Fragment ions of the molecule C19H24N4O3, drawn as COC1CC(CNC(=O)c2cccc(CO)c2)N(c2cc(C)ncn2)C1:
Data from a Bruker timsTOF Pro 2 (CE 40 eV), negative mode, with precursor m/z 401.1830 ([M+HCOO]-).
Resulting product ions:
S 30-100% at m/z 150.056	323.151.
M 5-30% at m/z 107.050	108.056	134.072	160.088.
W 0-5% at m/z 132.046.
